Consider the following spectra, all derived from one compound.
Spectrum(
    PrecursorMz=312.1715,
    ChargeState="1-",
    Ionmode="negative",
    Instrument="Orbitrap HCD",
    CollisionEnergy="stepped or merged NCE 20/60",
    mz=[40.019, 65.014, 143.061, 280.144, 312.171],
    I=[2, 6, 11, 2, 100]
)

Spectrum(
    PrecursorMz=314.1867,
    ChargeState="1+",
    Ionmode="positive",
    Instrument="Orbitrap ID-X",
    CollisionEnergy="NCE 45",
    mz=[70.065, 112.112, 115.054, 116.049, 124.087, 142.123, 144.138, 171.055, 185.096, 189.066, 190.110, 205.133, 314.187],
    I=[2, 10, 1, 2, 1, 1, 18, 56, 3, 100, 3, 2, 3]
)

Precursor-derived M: 313.1788 from 312.1715 as [M-H]-, 313.1794 from 314.1867 as [M+H]+.
FORMULA: C18H23N3O2
FRAGMENTS: from the [M+H]+ precursor, 189.066 C10H9N2O2+, 171.055 C10H7N2O+, 144.138 C8H18NO+, 112.112 C7H14N+
SMILES: COCCC1CCN(C(=O)c2cc(-c3ccccc3)n[nH]2)CC1
NAME: 4-(2-METHOXYETHYL)-1-(3-PHENYL-1H-PYRAZOLE-5-CARBONYL)PIPERIDINE
